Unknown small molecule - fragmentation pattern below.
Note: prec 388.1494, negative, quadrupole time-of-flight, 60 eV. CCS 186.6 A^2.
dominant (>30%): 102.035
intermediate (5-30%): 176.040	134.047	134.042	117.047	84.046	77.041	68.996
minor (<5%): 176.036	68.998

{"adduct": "[M+HCOO]-", "neutral_mass": "343.1508", "precursor_ion": "C17H21F3N3O4-", "formula": "C16H20F3N3O2", "rdbe": "7", "smiles": "O=C(NCCCN1CCCC1=O)NC(c1ccccc1)C(F)(F)F"}
